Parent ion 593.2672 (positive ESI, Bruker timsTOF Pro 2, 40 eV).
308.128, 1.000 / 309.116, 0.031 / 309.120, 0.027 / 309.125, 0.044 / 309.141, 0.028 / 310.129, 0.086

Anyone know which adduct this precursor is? [2M+Na]+
Neutral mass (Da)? 285.1399
Chemical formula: C14H23NO3S
Looking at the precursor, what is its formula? C28H46N2NaO6S2+
SMILES: O=C(NC1CCC2(CC1)CC2)C1CCS(=O)(=O)CC1
